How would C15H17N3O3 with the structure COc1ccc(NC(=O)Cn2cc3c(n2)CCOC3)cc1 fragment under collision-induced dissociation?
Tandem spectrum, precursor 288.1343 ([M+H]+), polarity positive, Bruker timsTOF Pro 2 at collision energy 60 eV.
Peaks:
BEGIN PEAKS
77.039	0.14 C6H5+
80.050	0.14 C5H6N+
81.045	0.07 C4H5N2+
93.045	0.10 C5H5N2+
93.057	0.07 C6H7N+
94.029	0.06 C5H4NO+
104.050	0.04 C7H6N+
107.061	1.00 C6H7N2+
121.053	0.06 C7H7NO+
122.060	0.04 C7H8NO+
136.076	0.07 C8H10NO+
137.072	0.23 C7H9N2O+
END PEAKS
Ion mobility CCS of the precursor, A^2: 170.8
